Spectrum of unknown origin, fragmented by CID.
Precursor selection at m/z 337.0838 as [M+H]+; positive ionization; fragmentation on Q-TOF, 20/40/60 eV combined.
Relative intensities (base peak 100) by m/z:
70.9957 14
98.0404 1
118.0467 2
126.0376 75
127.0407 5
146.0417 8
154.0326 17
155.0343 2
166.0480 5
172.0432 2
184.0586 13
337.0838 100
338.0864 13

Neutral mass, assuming [M+H]+: 337.0838 - 1.0073 = 336.0765 Da.
105 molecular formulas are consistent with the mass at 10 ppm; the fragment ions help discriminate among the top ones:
C16H17FN2OS2 -0.3 ppm, 91%
C9H17N6O4PS -1.3 ppm, 91%
C13H15F3N2O3S +2.9 ppm, 91%
C11H12N8O3S +3.6 ppm, 91%
Both C13H15F3N2O3S and C11H12N8O3S annotate the same product ions, yet the formula is C13H15F3N2O3S (+2.9 ppm, RDBE 6).
Consistent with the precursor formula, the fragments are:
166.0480 C6H7F3NO+, loss of C7H9NO2S
154.0326 C7H8NOS+, loss of C6H8F3NO2
146.0417 C6H6F2NO+, loss of C7H10FNO2S
126.0376 C6H8NS+, loss of C7H8F3NO3
Everything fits 1-[2-(2-ethyl-1,3-thiazol-4-yl)acetyl]-3-(trifluoromethyl)pyrrolidine-3-carboxylic acid, C13H15F3N2O3S, SMILES CCc1nc(CC(=O)N2CCC(C(=O)O)(C(F)(F)F)C2)cs1.
